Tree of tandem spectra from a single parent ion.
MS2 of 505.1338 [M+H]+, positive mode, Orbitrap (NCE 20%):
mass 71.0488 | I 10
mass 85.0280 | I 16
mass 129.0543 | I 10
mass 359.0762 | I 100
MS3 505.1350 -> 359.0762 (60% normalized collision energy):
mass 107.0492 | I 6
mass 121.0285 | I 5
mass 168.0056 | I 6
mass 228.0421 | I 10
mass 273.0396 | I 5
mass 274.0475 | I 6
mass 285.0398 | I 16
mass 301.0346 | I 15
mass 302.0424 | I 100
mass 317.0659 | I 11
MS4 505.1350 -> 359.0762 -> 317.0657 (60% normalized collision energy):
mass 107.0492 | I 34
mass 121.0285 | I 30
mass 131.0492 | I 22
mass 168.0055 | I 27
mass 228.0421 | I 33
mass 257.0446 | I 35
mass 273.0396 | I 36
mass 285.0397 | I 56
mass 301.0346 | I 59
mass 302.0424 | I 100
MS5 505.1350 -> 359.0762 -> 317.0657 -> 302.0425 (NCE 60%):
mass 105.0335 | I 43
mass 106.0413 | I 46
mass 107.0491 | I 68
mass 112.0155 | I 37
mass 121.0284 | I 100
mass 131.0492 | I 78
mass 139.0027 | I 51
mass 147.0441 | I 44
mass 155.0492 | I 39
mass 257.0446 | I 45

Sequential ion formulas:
C24H25O12+ -(C6H10O4)-> C18H15O8+ -(C2H2O)-> C16H13O7+ -(CH3)-> C15H10O7+
1. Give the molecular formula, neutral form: C24H24O12
2. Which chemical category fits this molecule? Flavonoid glycosides
3. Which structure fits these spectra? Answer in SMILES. COc1cc(O)c2c(=O)c(OC3OC(C)C(O)C(O)C3O)c(-c3ccc(O)cc3)oc2c1OC(C)=O
